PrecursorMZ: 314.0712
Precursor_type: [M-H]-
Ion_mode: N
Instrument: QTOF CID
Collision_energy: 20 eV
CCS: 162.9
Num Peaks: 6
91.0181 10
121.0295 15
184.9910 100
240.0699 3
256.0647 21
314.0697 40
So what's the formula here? C13H17NO6S
Annotated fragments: 256.0647 C11H14NO4S-, 240.0699 C11H14NO3S-, 184.9910 C7H5O4S-, 121.0295 C7H5O2-, 91.0181 C6H3O-
Functional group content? carboxylic acid, sulfonamide, benzene ring
Report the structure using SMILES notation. CCC(C)N(CC(=O)O)S(=O)(=O)c1cccc2c1OCO2
Chemical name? 2-[N-(butan-2-yl)-1,3-dioxaindane-4-sulfonamido]acetic acid
